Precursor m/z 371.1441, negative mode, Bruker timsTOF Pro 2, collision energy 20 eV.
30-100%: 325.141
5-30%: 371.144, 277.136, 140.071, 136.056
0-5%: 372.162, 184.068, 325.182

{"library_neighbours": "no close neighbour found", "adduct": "[M+HCOO]-", "neutral_mass": "326.1464", "candidate_formulas": "C16H23FN2O2S (-1.6 ppm), C9H23FN8S2 (-3.7 ppm), C10H22N4O8 (+6.5 ppm); 45 CHNOPSFCl formulas within 10 ppm", "formula": "C16H23FN2O2S", "fragments": "325.141 C16H22FN2O2S-; 277.136 C15H18FN2O2-; 140.071 C7H10NO2-; 136.056 C8H7FN-", "smiles": "CSCc1cc(F)ccc1CNC(=O)NCC1CCC(O)C1", "name": "1-({4-fluoro-2-[(methylsulfanyl)methyl]phenyl}methyl)-3-[(3-hydroxycyclopentyl)methyl]urea"}
